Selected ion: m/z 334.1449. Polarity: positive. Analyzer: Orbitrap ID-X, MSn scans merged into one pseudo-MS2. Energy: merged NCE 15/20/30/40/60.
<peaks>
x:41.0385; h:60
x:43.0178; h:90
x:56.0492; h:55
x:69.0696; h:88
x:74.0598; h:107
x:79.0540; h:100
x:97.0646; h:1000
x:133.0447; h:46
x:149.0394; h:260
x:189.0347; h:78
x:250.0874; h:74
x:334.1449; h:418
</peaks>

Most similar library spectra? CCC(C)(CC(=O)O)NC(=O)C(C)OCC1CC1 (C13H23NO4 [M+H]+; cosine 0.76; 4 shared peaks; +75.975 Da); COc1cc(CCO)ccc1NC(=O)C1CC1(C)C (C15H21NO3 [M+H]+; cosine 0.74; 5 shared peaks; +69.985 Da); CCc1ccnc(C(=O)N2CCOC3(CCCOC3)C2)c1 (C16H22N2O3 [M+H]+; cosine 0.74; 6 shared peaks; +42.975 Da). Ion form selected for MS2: [M+H]+. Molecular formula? C18H20FNO4. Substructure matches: amide; benzene ring; morpholine; furan; aryl fluoride. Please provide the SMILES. O=C(Cc1coc2cc(F)ccc12)N1CCOC2(CCCOC2)C1.
